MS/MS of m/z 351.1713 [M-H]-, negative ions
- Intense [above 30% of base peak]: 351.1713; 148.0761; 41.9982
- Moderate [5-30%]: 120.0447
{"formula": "C21H24N2O3", "fragments": "148.0761 C9H10NO-; 120.0447 C7H6NO-; 41.9982 CNO-", "smiles": "COc1ccc(N2CC(CNC(=O)c3ccc(C)c(C)c3)CC2=O)cc1", "instrument": "Orbitrap ID-X, MSn scans merged into one pseudo-MS2", "collision_energy": "stepped or merged NCE 20/40/45/60"}
